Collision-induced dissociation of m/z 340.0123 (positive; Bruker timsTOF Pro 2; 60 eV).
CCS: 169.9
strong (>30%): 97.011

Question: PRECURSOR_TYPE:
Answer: [M+H]+
Question: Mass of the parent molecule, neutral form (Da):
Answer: 339.0041
Question: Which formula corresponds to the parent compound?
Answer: C13H14BrN3OS
Question: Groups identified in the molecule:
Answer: amide, tertiary amine, pyridine, thiophene, aryl bromide
Question: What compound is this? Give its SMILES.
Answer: CN(CC(=O)Nc1ccc(Br)cn1)Cc1cccs1
